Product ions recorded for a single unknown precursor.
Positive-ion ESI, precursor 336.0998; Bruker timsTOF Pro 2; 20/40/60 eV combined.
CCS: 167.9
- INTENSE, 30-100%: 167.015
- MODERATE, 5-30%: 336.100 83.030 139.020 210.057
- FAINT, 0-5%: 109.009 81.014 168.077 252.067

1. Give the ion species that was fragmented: [M+H]+
2. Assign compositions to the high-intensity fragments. 210.057 C10H9FNO3+, 167.015 C8H4FO3+, 139.020 C7H4FO2+, 109.009 C6H2FO+, 83.030 C5H4F+
3. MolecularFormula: C15H14FN3O5
4. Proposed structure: Cc1nnc(C2CN(C(=O)c3c(F)ccc4c3OCO4)CCO2)o1
